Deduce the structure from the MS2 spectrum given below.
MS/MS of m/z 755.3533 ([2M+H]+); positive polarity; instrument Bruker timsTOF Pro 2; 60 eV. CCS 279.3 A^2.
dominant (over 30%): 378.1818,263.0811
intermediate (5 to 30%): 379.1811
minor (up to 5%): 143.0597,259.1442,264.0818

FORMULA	C22H23N3O3
SMILES	Cc1nc2ccccc2c(=O)n1-c1ccc(C(=O)N2CC(C)C(CO)C2)cc1
